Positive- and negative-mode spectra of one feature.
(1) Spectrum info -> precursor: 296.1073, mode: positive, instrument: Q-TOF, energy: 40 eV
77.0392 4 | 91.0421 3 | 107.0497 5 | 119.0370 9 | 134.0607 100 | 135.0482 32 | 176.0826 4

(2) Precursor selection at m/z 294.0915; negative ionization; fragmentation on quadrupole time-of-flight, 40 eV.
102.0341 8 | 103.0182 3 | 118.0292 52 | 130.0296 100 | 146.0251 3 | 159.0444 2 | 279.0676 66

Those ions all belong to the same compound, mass 295.1000 from 296.1073 as [M+H]+; 295.0988 from 294.0915 as [M-H]-.
Determine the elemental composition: C13H17N3O3S. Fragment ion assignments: from the [M+H]+ precursor, 176.0826 C9H10N3O+; 107.0497 C7H7O+; 77.0392 C6H5+. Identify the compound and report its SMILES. COc1ccc(-c2nc(S(=O)(=O)CC(C)C)n[nH]2)cc1.
